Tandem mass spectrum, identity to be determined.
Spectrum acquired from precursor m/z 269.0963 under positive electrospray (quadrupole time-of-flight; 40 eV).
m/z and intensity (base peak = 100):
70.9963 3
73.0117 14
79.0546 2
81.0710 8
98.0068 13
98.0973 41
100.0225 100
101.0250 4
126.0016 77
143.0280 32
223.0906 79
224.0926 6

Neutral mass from [M+H]+: 269.0963 - 1.0073 = 268.0890 Da.
Mass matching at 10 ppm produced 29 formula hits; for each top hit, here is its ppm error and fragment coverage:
C9H17FN2O4S -1.1 ppm, 78%
C12H16N2O3S +3.2 ppm, 98%
C10H13FN6S -6.0 ppm, 98%
C9H14F2N2O5 +7.3 ppm, 92%
Coverage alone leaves C12H16N2O3S and C10H13FN6S tied. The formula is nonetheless C12H16N2O3S (+3.2 ppm, RDBE 6).
Identify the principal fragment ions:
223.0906 C11H15N2OS+, loss of formic acid (or H2O + CO) (CH2O2)
143.0280 C5H7N2OS+, loss of C7H10O2
126.0016 C5H4NOS+, loss of C7H13NO2
100.0225 C4H6NS+, loss of C8H11NO3
98.0973 C6H12N+, loss of C6H5NO3S
98.0068 C4H4NS+, loss of C8H13NO3
81.0710 C6H9+, loss of C6H8N2O3S
Substructure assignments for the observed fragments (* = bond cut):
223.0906 *C1(NC(=O)c2scnc2C)CCCCC1
143.0280 *NC(=O)c1scnc1C
126.0016 *C(=O)c1scnc1C
100.0225 *c1scnc1C
The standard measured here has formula C12H16N2O3S and structure Cc1ncsc1C(=O)NC1(C(=O)O)CCCCC1.
